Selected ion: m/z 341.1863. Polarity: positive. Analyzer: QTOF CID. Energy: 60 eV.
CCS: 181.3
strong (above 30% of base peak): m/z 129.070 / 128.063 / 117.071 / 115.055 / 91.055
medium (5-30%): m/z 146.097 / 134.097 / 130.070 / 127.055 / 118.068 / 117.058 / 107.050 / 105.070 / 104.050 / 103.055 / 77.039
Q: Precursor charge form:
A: [M+H]+
Q: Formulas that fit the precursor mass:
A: C20H24N2O3 (+1.0 ppm), C15H24F4N2O2 (+4.8 ppm), C13H21FN8O2 (+5.5 ppm), C11H29N6O2PS (-5.9 ppm), C13H29N2O6P (+7.9 ppm); 42 CHNOPSFCl formulas within 10 ppm
Q: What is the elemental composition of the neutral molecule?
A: C20H24N2O3
Q: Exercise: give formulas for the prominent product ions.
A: 129.070 C10H9+, 128.063 C10H8+, 91.055 C7H7+
Q: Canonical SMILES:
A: O=C(NCCCc1ccc(O)cc1)NC1CCOC1c1ccccc1
